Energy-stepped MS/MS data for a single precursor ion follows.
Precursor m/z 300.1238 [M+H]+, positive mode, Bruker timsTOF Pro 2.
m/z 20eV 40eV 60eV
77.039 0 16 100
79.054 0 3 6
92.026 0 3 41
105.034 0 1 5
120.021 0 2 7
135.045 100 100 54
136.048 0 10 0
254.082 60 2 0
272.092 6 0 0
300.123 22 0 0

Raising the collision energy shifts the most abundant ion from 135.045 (C8H7O2+) to 77.039 (C6H5+).
{"formula": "C17H17NO4", "smiles": "CCOC(=O)c1cccc(NC(=O)c2ccccc2OC)c1"}
